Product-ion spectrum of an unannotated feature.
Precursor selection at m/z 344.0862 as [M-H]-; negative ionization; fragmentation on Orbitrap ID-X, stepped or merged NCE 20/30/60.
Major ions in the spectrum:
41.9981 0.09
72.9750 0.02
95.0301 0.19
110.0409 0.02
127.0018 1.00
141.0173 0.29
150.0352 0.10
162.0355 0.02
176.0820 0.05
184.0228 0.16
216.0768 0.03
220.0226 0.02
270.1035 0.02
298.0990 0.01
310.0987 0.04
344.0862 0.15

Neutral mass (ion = [M-H]-): 344.0862 + 1.0073 = 345.0935 Da.
At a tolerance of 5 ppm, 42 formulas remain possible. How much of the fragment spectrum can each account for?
C12H16F5N3OS +0.2 ppm, 94%
C10H13F2N9OS +0.8 ppm, 96%
C17H16FN3O2S -3.6 ppm, 100%
C8H18F2N7O2PS -3.9 ppm, 100%
Tie-break: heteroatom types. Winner C17H16FN3O2S (-3.6 ppm, RDBE 11); runner-up C8H18F2N7O2PS needs more element kinds.
Here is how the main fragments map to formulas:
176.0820 C9H10N3O-, loss of C8H5FOS
141.0173 C7H6FS-, loss of C10H9N3O2
127.0018 C6H4FS-, loss of C11H11N3O2
95.0301 C6H4F-, loss of C11H11N3O2S
41.9981 CNO-, loss of C16H15FN2OS; cyanate
These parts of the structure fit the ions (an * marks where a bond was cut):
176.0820 *NCc1ccc(-c2ccnn2C)o1
141.0173 *CSc1ccc(F)cc1
127.0018 *Sc1ccc(F)cc1
95.0301 *c1ccc(F)cc1
Result: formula C17H16FN3O2S, SMILES Cn1nccc1-c1ccc(CNC(=O)CSc2ccc(F)cc2)o1
